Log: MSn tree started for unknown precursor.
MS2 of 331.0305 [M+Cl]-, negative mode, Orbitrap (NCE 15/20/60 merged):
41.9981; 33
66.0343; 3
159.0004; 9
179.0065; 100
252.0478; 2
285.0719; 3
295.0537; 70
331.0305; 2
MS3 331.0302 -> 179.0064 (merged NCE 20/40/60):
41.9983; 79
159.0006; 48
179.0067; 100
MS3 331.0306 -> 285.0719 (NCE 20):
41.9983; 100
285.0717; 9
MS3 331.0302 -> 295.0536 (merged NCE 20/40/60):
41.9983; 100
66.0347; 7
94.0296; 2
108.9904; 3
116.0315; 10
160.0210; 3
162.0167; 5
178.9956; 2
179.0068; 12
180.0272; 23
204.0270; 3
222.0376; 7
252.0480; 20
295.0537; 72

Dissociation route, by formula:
C10H11ClF3N2O5- -(C2H10ClFO4)-> C8HF2N2O-
C10H11ClF3N2O5- -(ClH)-> C10H10F3N2O5-
FORMULA: C10H11F3N2O5
CLASS: Pyrimidine nucleosides / Pyrimidine 2-deoxyribonucleosides
SMILES: O=c1[nH]c(=O)n(C2CC(O)C(CO)O2)cc1C(F)(F)F
NAME: Trifluridine
